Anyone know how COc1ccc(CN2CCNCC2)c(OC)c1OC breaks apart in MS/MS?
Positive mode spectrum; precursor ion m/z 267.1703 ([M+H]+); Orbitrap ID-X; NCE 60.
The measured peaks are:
m/z | 65.0385 | 78.0463 | 91.0541 | 95.0491 | 106.0413 | 107.0491 | 108.0569 | 109.0648 | 121.0284 | 121.0648 | 123.0803 | 135.0441 | 136.0519 | 151.0390 | 165.0547 | 166.0625
intensity | 0.05 | 0.05 | 0.38 | 0.06 | 0.05 | 0.03 | 0.07 | 0.04 | 0.09 | 0.03 | 0.03 | 0.22 | 0.47 | 0.33 | 0.24 | 1.00
